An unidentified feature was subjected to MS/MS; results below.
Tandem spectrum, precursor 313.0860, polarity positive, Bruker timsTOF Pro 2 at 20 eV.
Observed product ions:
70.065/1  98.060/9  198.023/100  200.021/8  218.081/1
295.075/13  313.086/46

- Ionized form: [M+H]+
- Anyone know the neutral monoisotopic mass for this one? 312.0780
- Any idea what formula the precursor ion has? C13H17N2O5S+
- Give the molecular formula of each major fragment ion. 295.075 C13H15N2O4S+, 198.023 C8H8NO3S+, 98.060 C5H8NO+
- Predicted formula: C13H16N2O5S
- Structural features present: carboxylic acid; amide; sulfonamide; benzene ring; pyrrolidine
- What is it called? 1-[3-(methylsulfamoyl)benzoyl]pyrrolidine-3-carboxylic acid
- Enter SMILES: CNS(=O)(=O)c1cccc(C(=O)N2CCC(C(=O)O)C2)c1
